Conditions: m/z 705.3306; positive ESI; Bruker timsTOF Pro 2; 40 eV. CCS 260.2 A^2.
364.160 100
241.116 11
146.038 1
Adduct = [2M+Na]+
Neutral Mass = 341.1713
Formula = C15H19N9O
Fragments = 364.160 C15H19N9NaO+
Rdbe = 11
